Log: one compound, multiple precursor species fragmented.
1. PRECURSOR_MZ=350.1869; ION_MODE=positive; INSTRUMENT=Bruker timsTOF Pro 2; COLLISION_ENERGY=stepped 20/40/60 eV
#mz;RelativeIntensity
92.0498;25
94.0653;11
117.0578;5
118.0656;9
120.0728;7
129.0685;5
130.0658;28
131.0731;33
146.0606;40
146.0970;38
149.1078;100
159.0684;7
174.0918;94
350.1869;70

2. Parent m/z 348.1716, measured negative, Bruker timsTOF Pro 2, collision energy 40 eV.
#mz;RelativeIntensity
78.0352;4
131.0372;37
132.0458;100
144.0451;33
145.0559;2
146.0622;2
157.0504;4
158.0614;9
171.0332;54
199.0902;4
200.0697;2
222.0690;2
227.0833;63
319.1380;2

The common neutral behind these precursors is 349.1796 from 350.1869 as [M+H]+, 349.1789 from 348.1716 as [M-H]-.
1. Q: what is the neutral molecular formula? C21H23N3O2
2. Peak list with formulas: from the [M-H]- precursor, 227.0833 C13H11N2O2-, 171.0332 C10H5NO2-, 144.0451 C9H6NO-, 132.0458 C8H6NO-, 131.0372 C8H5NO-
3. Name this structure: N-cyclopropyl-2-(4-ethoxy-1H-indol-3-yl)-N-[(pyridin-3-yl)methyl]acetamide
4. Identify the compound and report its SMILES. CCOc1cccc2[nH]cc(CC(=O)N(Cc3cccnc3)C3CC3)c12
